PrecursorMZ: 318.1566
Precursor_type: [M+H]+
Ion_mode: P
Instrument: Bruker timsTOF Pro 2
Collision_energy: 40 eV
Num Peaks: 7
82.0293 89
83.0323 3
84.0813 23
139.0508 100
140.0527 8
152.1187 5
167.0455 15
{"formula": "C15H19N5O3", "smiles": "Cn1c(=O)ccn(CC(=O)N2CCCC(n3cccn3)C2)c1=O"}
